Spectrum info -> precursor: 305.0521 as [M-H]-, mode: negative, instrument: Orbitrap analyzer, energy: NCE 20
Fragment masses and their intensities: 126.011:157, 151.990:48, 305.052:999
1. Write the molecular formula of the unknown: C15H15ClN2OS
2. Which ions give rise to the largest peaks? 151.990 C7H3ClNO-, 126.011 C6H5ClN-
3. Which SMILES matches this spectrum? O=C(Nc1cccc(Cl)c1)N1CCC(c2ccsc2)C1
